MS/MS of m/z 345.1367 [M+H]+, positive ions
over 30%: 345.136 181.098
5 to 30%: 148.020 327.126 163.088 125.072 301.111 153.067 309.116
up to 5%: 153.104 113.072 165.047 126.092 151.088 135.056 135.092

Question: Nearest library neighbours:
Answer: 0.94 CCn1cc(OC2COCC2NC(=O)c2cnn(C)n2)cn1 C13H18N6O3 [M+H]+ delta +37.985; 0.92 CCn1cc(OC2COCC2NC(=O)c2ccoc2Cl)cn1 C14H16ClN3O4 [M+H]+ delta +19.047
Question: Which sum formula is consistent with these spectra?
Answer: C17H17FN4O3
Question: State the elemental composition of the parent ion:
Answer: C17H18FN4O3+
Question: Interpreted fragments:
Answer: 327.126 C17H16FN4O2+; 309.116 C17H14FN4O+; 301.111 C15H14FN4O2+; 148.020 C8H3FNO+; 113.072 C5H9N2O+
Question: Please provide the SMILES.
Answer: CCn1cc(OC2COCC2NC(=O)c2ccc(F)c(C#N)c2)cn1
Question: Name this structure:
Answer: 3-cyano-N-[(3S,4S)-4-[(1-ethyl-1H-pyrazol-4-yl)oxy]oxolan-3-yl]-4-fluorobenzamide
Question: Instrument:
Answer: Bruker timsTOF Pro 2
Question: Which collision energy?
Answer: 20 eV
Question: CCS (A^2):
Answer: 181.8
